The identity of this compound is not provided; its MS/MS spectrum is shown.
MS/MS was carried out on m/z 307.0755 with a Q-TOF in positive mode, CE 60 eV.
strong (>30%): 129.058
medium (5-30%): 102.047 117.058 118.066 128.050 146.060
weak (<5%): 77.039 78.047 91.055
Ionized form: [M+H]+. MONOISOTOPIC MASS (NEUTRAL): 306.0674. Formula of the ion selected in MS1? C14H15N2O4S+. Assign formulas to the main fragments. 129.058 C9H7N+; 128.050 C9H6N+. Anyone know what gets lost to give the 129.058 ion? C5H8NO4S. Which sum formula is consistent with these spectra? C14H14N2O4S. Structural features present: carboxylic acid; sulfonamide; benzene ring; pyridine; pyrrolidine. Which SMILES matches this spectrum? O=C(O)C1CCN(S(=O)(=O)c2cccc3cnccc23)C1.
